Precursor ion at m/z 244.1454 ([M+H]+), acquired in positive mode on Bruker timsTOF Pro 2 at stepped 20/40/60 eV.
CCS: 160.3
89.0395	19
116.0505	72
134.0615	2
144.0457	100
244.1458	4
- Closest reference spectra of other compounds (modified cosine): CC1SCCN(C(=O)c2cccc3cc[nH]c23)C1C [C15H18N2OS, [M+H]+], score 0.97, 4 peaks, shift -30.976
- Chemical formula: C14H17N3O
- How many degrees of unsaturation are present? 8
- functional_groups: amide, secondary amine, benzene ring, indole, piperazine
- Identify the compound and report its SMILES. C1C(C)NCCN1C(=O)c1cccc2cc[nH]c12
